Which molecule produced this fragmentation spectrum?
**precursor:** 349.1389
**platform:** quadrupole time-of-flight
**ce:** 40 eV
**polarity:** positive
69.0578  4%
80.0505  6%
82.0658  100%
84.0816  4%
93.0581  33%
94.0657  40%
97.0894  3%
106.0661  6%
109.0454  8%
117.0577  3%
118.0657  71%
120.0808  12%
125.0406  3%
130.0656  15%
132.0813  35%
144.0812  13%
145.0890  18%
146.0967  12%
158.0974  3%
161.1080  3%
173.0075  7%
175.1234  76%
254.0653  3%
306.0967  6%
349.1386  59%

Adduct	[M+H]+
Neutral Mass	348.1308
Precursor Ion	C18H22FN2O2S+
Formula	C18H21FN2O2S
Rdbe	9
Name	3-{[1-(2-fluoro-3-methylbenzenesulfonyl)piperidin-4-yl]methyl}pyridine
Smiles	Cc1cccc(S(=O)(=O)N2CCC(Cc3cccnc3)CC2)c1F
